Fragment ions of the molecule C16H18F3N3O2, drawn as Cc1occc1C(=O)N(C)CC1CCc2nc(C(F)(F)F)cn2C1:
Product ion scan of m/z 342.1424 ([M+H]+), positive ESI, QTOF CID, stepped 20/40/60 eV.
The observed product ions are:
m/z (Th)|Relative intensity|annotation
342.1440|1.000|C16H19F3N3O2+
109.0290|0.771|C6H5O2+
322.1372|0.122|C16H18F2N3O2+
183.0737|0.098|
203.0800|0.073|C9H10F3N2+
302.1305|0.050|C16H17FN3O2+
163.0672|0.022|
